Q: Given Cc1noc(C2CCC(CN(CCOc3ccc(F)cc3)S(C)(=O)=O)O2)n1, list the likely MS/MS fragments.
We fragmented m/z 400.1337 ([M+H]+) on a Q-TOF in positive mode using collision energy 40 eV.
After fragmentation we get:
30-100% | 83.0492 [C5H7O+], 93.0338 [C6H5O+], 111.0556 [C5H7N2O+], 122.0276 [C3H8NO2S+], 126.0920, 138.0482, 149.0713 [C8H9N2O+], 167.0816 [C8H11N2O2+]
5-30% | 151.0561 [C9H8FO+], 166.0717, 196.1086 [C9H14N3O2+], 210.1242 [C10H16N3O2+]
